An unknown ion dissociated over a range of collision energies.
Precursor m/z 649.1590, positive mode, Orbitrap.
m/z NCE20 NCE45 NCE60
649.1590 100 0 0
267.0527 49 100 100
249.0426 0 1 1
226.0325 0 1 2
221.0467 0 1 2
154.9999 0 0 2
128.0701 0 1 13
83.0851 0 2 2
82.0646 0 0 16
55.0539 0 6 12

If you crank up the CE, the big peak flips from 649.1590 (C29H35Cl2N6O3S2+) to 267.0527 (C12H12ClN2O3+).
1. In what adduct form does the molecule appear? [M+H]+
2. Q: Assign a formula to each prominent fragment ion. 267.0527 C12H12ClN2O3+, 128.0701 C6H10NO2+, 82.0646 C5H8N+, 55.0539 C4H7+
3. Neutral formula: C29H34Cl2N6O3S2
4. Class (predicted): Organoheterocyclic compounds > Diazinanes > Piperazines
5. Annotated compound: Avatrombopag
6. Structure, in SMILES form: c1c(Cl)csc1-c1nc(NC(=O)c2cnc(N3CCC(C(=O)O)CC3)c(Cl)c2)sc1N1CCN(C2CCCCC2)CC1
